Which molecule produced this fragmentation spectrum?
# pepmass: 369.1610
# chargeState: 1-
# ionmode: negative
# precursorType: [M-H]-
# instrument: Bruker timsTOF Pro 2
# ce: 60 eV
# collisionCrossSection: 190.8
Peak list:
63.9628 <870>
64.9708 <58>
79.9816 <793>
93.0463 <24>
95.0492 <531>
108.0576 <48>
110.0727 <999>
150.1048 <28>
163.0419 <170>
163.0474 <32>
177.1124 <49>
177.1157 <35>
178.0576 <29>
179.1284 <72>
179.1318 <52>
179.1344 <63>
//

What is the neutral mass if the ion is [M-H]-? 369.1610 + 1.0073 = 370.1683 Da.
The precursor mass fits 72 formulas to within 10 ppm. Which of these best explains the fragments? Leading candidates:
C16H26N4O4S +2.2 ppm, 100%
C15H31ClN2O4S -2.8 ppm, 98%
C11H27ClN8O2S +4.5 ppm, 98%
Formula C16H26N4O4S matches the most product ion signal (+2.2 ppm, 6 rings plus double bonds).
Which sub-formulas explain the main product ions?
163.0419 C6H11O3S-, loss of C10H14N4O
110.0727 C5H8N3-, loss of C11H17NO4S
79.9816 H2NO2S-, loss of C16H23N3O2
64.9708 HO2S-, loss of C16H24N4O2
63.9628 O2S-, loss of C16H25N4O2
Cleavage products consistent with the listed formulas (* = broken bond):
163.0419 *S(=O)(=O)CCC1CCCO1
110.0727 *N(*)c1cc(C)nn1C
79.9816 *NS(*)(=O)=O
Output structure Cc1cc(N2CCCC(NS(=O)(=O)CCC3CCCO3)C2=O)n(C)n1, formula C16H26N4O4S.
